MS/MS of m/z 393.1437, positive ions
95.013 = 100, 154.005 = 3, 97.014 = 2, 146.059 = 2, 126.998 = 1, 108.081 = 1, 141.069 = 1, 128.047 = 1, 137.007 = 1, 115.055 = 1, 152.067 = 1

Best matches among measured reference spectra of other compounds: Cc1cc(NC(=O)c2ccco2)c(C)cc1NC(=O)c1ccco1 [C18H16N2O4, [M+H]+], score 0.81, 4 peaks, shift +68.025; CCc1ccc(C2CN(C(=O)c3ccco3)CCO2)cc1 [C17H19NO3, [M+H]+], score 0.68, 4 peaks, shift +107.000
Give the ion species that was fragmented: [M+H]+
What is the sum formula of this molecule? C22H20N2O5
Which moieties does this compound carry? amide, benzene ring, furan
Canonical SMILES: O=C(NC(Cc1ccccc1)C(=O)Nc1ccc2c(c1)OCCO2)c1ccco1
MS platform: Bruker timsTOF Pro 2
Which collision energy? 60 eV
Collision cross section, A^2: 254.2
